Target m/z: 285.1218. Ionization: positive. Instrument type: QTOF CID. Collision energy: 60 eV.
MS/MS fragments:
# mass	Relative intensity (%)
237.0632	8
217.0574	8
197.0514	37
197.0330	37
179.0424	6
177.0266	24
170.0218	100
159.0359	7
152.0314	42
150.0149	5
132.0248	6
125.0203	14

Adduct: [M+H]+
Formula: C14H15F3N2O
Name: 3-[3-(1-hydroxyethyl)pyrrolidin-1-yl]-4-(trifluoromethyl)benzonitrile
Smiles: CC(O)C1CCN(c2cc(C#N)ccc2C(F)(F)F)C1
